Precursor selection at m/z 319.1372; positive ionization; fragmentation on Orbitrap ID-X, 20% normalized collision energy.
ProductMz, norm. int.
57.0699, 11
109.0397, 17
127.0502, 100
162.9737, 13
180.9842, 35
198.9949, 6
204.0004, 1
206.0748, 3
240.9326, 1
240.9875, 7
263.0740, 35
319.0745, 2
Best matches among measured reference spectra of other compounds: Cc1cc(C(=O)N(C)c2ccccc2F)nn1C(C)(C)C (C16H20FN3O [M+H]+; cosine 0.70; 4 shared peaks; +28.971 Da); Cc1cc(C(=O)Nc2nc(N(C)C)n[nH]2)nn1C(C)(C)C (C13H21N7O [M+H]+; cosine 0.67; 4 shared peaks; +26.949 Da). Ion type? [M+H]+. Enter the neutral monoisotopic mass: 318.1292. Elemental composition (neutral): C16H16F2N4O. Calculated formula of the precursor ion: C16H17F2N4O+. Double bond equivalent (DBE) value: 10. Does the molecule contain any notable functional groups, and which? benzene ring, pyrazole, aryl fluoride. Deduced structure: CC(C)(C)n1nc(-c2nc(-c3ccc(F)c(F)c3)no2)cc1C.
